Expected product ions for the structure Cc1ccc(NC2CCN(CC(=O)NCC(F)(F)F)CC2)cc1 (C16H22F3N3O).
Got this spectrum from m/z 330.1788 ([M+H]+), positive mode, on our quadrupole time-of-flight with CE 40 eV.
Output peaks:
strong (>30%): 96.0816 169.0593 224.0325
medium (5-30%): 84.0812 112.0376 124.0765 141.0643 196.0380 223.1054
weak (<5%): 83.0736 160.1135 195.0742
Ion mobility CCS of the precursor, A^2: 176.3
